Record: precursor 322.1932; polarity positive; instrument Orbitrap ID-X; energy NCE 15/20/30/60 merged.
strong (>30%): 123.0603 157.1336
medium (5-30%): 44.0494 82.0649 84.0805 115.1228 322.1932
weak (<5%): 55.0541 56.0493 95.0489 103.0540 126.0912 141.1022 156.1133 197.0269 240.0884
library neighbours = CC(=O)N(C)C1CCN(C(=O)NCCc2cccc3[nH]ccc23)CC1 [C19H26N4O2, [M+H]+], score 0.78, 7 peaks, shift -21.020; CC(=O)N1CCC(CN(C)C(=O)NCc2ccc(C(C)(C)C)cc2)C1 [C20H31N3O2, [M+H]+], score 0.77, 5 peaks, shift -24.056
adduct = [M+H]+
formula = C17H24FN3O2
groups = amide, urea, benzene ring, pyrrolidine, aryl fluoride
smiles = CC(=O)N1CCC(CN(C)C(=O)NCc2ccc(F)c(C)c2)C1
